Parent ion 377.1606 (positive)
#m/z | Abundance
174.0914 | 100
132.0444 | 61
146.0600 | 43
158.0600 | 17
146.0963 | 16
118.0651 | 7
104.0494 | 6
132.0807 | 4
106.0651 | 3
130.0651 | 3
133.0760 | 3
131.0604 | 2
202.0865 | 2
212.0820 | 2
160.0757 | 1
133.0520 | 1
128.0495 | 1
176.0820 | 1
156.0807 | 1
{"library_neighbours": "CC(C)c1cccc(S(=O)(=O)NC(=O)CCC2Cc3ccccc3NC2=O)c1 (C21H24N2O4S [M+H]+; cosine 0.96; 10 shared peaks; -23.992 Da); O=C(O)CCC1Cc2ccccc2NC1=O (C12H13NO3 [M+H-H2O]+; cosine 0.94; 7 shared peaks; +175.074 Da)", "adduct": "[M+H]+", "formula": "C21H20N4O3", "fragments": "174.0914 C11H12NO+; 158.0600 C10H8NO+; 146.0963 C10H12N+; 146.0600 C9H8NO+; 132.0807 C9H10N+; 132.0444 C8H6NO+; 118.0651 C8H8N+; 104.0494 C7H6N+", "smiles": "O=C(CCC1Cc2ccccc2NC1=O)Nc1c(-c2ccccc2)[nH][nH]c1=O", "instrument": "Orbitrap ID-X", "collision_energy": "NCE 60"}
